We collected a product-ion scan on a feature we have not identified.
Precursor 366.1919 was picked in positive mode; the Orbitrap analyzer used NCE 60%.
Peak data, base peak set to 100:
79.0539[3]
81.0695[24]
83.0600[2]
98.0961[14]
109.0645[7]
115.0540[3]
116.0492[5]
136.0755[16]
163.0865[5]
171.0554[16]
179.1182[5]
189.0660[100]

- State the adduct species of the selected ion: [M+H]+
- Calculate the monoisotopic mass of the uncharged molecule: 365.1852
- Molecular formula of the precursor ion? C20H24N5O2+
- what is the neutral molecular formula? C20H23N5O2
- Compute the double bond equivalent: 12
- Identify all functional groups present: amide; benzene ring; pyrazole
- Deduced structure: CCc1noc(C2(NC(=O)c3cc(-c4ccccc4)n[nH]3)CCCCC2)n1
- Name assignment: N-[1-(3-ETHYL-1,2,4-OXADIAZOL-5-YL)CYCLOHEXYL]-3-PHENYL-1H-PYRAZOLE-5-CARBOXAMIDE
